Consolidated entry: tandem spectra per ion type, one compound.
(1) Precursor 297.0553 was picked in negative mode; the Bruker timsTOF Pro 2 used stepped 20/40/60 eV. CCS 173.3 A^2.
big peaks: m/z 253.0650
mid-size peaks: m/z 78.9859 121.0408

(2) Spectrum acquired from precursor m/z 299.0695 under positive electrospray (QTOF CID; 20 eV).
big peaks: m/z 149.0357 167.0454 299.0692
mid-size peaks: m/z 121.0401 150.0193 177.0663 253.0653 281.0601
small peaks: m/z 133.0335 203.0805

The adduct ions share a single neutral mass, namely 298.0626 from 297.0553 as [M-H]-, 298.0622 from 299.0695 as [M+H]+.
- Elemental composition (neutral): C12H14N2O5S
- Give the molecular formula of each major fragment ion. from the [M+H]+ precursor, 281.0601 C12H13N2O4S+; 253.0653 C11H13N2O3S+; 167.0454 C7H7N2O3+; 149.0357 C7H5N2O2+; 121.0401 C6H5N2O+
- Structure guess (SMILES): CC1(NC(=O)c2cccc(C(=O)O)n2)CCS(=O)(=O)C1
